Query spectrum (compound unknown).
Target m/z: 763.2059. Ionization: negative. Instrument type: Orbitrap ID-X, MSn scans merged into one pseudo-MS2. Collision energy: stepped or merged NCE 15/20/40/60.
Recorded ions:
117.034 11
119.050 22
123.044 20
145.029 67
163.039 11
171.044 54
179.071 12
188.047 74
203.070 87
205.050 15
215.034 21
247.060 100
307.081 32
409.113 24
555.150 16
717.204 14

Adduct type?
[M+HCOO]-
Give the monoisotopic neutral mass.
718.2109
Assign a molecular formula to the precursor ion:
C35H39O19-
Which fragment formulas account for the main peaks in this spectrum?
247.060 C13H11O5-, 203.070 C12H11O3-, 188.047 C11H8O3-, 171.044 C11H7O2-, 145.029 C9H5O2-
What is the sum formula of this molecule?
C34H38O17
Which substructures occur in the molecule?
ester; phenol; alcohol; methoxy; glycoside; benzene ring
Identified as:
Aloenin B
SMILES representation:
COc1cc(-c2c(C)cc(OC3OC(CO)C(O)C(O)C3O)cc2OC2OC(CO)C(O)C(O)C2OC(=O)C=Cc2ccc(O)cc2)oc(=O)c1
Which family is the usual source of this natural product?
Asphodelaceae
